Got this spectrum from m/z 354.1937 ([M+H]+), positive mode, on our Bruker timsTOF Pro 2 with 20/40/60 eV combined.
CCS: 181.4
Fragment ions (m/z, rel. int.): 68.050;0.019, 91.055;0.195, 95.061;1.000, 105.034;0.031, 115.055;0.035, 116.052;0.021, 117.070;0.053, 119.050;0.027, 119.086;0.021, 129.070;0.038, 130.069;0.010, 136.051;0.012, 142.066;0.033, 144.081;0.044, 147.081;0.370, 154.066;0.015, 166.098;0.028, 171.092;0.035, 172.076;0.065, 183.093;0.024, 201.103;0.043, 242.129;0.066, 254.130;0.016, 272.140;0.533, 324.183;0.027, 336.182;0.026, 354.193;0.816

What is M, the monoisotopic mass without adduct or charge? 353.1852
Calculated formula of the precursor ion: C19H24N5O2+
Annotate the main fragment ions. 272.140 C15H18N3O2+, 147.081 C10H11O+, 95.061 C5H7N2+
Deduce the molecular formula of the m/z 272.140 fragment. C15H18N3O2+
What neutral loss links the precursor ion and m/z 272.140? C4H6N2
Fingerprint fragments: 91.055 = benzyl/tropylium
Molecular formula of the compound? C19H23N5O2
How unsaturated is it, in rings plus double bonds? 11
Groups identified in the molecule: benzene ring; pyrazole
Connectivity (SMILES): CCn1c(C2OCCC2c2ccccc2)nn(Cc2ccnn2C)c1=O
